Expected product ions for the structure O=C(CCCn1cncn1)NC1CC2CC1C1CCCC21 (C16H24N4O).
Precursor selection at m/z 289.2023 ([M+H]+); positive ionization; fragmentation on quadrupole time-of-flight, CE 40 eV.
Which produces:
> 30 % at m/z 86.0603 135.1176 220.1709.
5–30 % at m/z 67.0545 79.0544 93.0704 107.0859.
